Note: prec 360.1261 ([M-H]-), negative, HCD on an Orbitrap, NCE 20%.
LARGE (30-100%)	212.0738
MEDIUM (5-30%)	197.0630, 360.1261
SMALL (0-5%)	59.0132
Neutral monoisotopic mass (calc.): 361.1348. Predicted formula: C19H23NO4S. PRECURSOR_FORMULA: C19H22NO4S-. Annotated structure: CCc1ccc(CC)c(S(=O)(=O)NC(CC(=O)O)c2ccccc2)c1.
